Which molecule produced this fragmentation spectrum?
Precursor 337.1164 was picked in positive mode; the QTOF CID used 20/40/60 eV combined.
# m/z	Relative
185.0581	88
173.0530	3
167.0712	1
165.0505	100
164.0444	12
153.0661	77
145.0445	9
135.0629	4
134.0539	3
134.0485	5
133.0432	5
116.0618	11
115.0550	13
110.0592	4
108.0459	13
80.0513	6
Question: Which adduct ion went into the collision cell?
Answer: [M+H]+
Question: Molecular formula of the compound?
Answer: C17H15F3N2O2
Question: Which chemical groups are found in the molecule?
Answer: amide, benzene ring, trifluoromethyl
Question: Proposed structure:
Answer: O=C(NC1(C(F)(F)F)CCc2ccccc21)c1cc(C2CC2)no1
